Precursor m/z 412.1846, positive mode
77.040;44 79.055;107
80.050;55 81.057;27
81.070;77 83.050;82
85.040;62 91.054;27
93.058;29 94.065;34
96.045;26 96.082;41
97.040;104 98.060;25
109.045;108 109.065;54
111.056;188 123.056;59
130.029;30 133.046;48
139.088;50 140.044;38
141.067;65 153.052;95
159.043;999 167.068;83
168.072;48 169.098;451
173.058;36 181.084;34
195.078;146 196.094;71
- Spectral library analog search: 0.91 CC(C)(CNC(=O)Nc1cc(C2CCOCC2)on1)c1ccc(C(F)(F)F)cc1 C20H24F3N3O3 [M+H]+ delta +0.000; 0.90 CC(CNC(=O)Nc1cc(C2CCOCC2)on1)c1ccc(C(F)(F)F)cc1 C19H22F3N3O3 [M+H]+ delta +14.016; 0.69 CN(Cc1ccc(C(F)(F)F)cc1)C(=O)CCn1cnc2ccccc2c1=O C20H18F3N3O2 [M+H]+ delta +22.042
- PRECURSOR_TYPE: [M+H]+
- Which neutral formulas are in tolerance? C20H24F3N3O3 (+0.8 ppm), C13H29F4N5OS2 (+5.7 ppm), C13H27F2N9S2 (-6.2 ppm), C17H28ClF2N3O4 (+9.0 ppm); 113 CHNOPSFCl formulas within 10 ppm
- Formula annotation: C20H24F3N3O3
- Can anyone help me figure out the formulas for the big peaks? 195.078 C9H11N2O3+; 169.098 C8H13N2O2+; 109.045 C7H6F+
- Molecule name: 1-{2-methyl-2-[3-(trifluoromethyl)phenyl]propyl}-3-[5-(oxan-4-yl)-1,2-oxazol-3-yl]urea
- Structure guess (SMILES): CC(C)(CNC(=O)Nc1cc(C2CCOCC2)on1)c1cccc(C(F)(F)F)c1
- Instrument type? Bruker timsTOF Pro 2
- CE: 60 eV
- Collision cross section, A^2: 194.4
